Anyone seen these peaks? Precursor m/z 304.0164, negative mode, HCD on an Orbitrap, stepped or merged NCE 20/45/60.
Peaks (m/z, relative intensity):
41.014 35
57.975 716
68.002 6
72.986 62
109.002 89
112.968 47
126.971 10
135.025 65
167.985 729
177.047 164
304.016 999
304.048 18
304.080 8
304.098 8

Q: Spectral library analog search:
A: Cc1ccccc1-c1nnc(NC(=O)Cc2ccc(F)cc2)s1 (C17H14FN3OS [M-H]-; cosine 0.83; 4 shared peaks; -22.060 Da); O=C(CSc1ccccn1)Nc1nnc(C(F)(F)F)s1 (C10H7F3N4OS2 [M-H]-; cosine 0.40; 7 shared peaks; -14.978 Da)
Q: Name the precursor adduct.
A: [M-H]-
Q: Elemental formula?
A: C11H7F4N3OS
Q: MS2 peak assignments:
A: 167.985 C3HF3N3S-, 135.025 C8H4FO-
Q: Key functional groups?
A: amide, benzene ring, trifluoromethyl, aryl fluoride
Q: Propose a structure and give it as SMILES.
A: O=C(Cc1ccc(F)cc1)Nc1nnc(C(F)(F)F)s1
